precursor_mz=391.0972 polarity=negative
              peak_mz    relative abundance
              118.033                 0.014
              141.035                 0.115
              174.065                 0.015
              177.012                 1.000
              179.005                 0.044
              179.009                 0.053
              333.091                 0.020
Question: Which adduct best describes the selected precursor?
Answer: [M-H]-
Question: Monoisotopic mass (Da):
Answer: 392.1040
Question: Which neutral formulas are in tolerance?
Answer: C15H22Cl2F4N2O (-0.1 ppm), C21H17ClN4O2 (+1.2 ppm), C14H27F2O4PS2 (-3.0 ppm), C13H24Cl2F2N4OS (+7.4 ppm), C13H24ClF2N2O5P (-8.8 ppm); 179 CHNOPSFCl formulas within 10 ppm
Question: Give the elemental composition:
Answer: C21H17ClN4O2
Question: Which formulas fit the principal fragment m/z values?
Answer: 177.012 C10H6ClO-, 141.035 C10H5O-
Question: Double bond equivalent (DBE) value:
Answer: 15
Question: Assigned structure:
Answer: Cn1cnnc1-c1cccc(NC(=O)COc2ccc(Cl)c3ccccc23)c1
Question: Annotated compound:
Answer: 2-[(4-chloronaphthalen-1-yl)oxy]-N-[3-(4-methyl-4H-1,2,4-triazol-3-yl)phenyl]acetamide
Question: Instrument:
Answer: Bruker timsTOF Pro 2
Question: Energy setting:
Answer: 60 eV
Question: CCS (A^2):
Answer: 198.6
